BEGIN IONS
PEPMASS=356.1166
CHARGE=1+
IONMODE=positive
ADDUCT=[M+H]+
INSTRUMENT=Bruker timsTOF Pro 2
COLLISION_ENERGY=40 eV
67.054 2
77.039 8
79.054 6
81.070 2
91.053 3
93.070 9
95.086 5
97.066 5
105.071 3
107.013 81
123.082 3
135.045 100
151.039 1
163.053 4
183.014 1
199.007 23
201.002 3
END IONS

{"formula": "C16H21NO6S", "smiles": "O=S(=O)(NC1CC(O)C12CCOCC2)c1cccc2c1OCCO2", "name": "N-[(1R,3R)-3-hydroxy-7-oxaspiro[3.5]nonan-1-yl]-2,3-dihydro-1,4-benzodioxine-5-sulfonamide"}
